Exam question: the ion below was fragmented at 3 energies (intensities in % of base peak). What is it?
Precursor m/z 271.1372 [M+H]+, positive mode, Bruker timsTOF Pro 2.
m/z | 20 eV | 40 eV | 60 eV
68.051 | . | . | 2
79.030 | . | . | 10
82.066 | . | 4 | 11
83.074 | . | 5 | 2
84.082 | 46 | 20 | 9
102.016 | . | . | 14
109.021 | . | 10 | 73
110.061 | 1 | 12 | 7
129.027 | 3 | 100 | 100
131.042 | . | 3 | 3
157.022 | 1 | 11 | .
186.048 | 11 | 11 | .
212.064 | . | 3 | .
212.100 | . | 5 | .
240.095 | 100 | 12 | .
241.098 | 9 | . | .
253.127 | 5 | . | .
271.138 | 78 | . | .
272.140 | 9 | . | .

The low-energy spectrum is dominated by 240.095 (C11H12F2N3O+), the high-energy spectrum by 129.027 (C5H3F2N2+).
Elemental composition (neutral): C12H16F2N4O. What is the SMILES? CNC1CCCN(C(=O)c2cc(C(F)F)ncn2)C1.
